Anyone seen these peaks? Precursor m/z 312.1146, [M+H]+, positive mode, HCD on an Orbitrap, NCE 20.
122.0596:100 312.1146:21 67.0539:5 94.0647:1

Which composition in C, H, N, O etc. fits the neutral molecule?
C17H14FN3O2
Which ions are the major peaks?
122.0596 C7H8NO+
SMILES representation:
O=c1ccc(-c2ccccc2F)nn1Cc1ncc(C2CC2)o1
